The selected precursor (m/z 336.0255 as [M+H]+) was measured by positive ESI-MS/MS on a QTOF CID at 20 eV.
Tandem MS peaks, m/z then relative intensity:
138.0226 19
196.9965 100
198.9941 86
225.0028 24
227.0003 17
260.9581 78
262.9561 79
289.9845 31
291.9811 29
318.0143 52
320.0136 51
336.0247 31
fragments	318.0143 C12H17BrNO2S+, 260.9581 C9H10BrO2S+, 196.9965 C9H10Br+
formula	C12H18BrNO3S
rdbe	4
groups	alcohol, sulfonamide, benzene ring, aryl bromide
smiles	Cc1cc(C)c(S(=O)(=O)NCCCO)c(C)c1Br
